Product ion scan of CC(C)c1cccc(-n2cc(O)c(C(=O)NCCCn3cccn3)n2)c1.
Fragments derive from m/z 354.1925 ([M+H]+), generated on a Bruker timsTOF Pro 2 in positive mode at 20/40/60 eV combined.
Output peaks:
81.045	42	C4H5N2+
91.054	48	C7H7+
109.076	280	C6H9N2+
119.086	51	C9H11+
228.113	131	C13H14N3O+
229.098	999	C13H13N2O2+
286.155	531	C16H20N3O2+
354.193	457	C19H24N5O2+
